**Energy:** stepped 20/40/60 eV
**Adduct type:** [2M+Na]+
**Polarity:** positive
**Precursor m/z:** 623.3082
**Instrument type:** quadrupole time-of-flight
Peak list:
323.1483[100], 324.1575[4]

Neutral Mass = 300.1586
Formula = C16H20N4O2
Fragments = 323.1483 C16H20N4NaO2+
Rdbe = 9
